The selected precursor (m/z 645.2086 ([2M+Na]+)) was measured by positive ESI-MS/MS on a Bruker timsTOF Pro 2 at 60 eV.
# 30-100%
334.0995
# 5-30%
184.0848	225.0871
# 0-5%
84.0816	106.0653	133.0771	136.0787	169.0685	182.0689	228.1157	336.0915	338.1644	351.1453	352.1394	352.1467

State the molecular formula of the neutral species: C17H17N3OS. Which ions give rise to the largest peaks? 334.0995 C17H17N3NaOS+; 184.0848 C9H11N3Na+. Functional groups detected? amide; thioether; benzene ring; pyridine; imidazole. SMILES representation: Cc1cccc2nc(CNC(=O)CSc3ccccc3)cn12.
